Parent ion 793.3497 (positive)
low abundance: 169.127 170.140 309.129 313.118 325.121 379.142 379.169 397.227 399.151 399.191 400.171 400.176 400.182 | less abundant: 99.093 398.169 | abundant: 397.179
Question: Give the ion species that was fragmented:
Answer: [2M+H]+
Question: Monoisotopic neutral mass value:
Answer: 396.1719
Question: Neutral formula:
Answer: C19H28N2O5S
Question: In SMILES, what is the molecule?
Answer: CC(C)c1ccc(C(=O)O)cc1S(=O)(=O)N1CCN(CC2CCOC2)CC1
Question: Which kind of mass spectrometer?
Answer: Bruker timsTOF Pro 2
Question: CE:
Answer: 60 eV
